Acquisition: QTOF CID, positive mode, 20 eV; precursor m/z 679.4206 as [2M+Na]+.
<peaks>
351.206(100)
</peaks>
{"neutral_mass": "328.2151", "formula": "C20H28N2O2", "precursor_ion": "C40H56N4NaO4+", "rdbe": "8"}
